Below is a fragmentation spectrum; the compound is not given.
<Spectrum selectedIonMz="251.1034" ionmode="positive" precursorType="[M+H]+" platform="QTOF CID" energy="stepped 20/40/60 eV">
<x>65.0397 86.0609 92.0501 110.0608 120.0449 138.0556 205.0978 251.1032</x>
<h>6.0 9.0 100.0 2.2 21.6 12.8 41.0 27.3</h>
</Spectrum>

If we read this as [M+H]+, the neutral should be 251.1034 - 1.0073 = 250.0961 Da.
Of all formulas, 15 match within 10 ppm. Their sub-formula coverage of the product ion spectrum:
C12H14N2O4 +3.1 ppm, 97%
C10H11FN6O -6.9 ppm, 93%
C12H15ClN4 -9.6 ppm, 63%
Most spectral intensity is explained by C12H14N2O4; it sits at +3.1 ppm with RDBE 7.
Annotated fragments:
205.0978 C11H13N2O2+, loss of formic acid (or H2O + CO) (CH2O2)
120.0449 C7H6NO+, loss of C5H9NO3
92.0501 C6H6N+, loss of C6H9NO4
86.0609 C4H8NO+, loss of C8H7NO3
Fragment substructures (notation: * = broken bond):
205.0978 *C1COCCN1C(=O)c1cccc(C)n1
120.0449 *C(=O)c1cccc(C)n1
92.0501 *c1cccc(C)n1
86.0609 *C1COCCN1*
Taken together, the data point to Cc1cccc(C(=O)N2CCOCC2C(=O)O)n1 (C12H14N2O4).
